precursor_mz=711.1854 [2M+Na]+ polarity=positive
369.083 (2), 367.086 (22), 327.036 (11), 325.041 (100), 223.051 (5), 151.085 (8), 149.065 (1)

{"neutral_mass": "344.0977", "formula": "C13H20N4O3S2", "smiles": "CC(C)Oc1nnc(SCC(=O)NCC(=O)N2CCCC2)s1", "instrument": "Bruker timsTOF Pro 2", "collision_energy": "60 eV", "ccs": "250.5"}
